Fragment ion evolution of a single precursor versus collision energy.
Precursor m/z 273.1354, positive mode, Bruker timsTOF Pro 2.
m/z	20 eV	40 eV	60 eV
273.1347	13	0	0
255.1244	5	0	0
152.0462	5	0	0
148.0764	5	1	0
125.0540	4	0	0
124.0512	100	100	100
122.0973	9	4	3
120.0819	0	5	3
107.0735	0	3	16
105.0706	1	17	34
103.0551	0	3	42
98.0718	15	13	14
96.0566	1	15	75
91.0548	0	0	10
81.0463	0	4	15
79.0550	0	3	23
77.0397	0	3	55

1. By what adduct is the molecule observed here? [M+H]+
2. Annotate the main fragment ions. 124.0512 C5H6N3O+, 107.0735 C7H9N+, 105.0706 C8H9+, 103.0551 C8H7+, 98.0718 C4H8N3+, 96.0566 C4H6N3+, 91.0548 C7H7+, 81.0463 C4H5N2+
3. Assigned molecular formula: C14H16N4O2
4. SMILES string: C(=O)(Nc1ccn(C)n1)C(=O)Nc1cc(C)cc(C)c1
